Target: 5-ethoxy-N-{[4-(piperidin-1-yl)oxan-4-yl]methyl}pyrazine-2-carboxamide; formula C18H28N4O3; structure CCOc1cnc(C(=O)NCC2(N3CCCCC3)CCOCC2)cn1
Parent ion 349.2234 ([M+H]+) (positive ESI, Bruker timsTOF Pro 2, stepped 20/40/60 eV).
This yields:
# +++ [> 30 %]
349.224 [C18H29N4O3+],264.135 [C13H18N3O3+],151.051 [C7H7N2O2+]
# ++ [5–30 %]
234.125 [C12H16N3O2+],168.078 [C7H10N3O2+],123.056 [C6H7N2O+],123.020 [C5H3N2O2+],97.065 [C6H9O+],95.024 [C4H3N2O+],86.097 [C5H12N+]
# + [≤ 5 %]
246.125 [C13H16N3O2+]
